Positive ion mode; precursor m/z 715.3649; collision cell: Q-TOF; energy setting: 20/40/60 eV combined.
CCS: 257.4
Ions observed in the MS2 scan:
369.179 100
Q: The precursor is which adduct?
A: [2M+Na]+
Q: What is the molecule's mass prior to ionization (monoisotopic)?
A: 346.1893
Q: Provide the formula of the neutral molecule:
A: C19H26N2O4
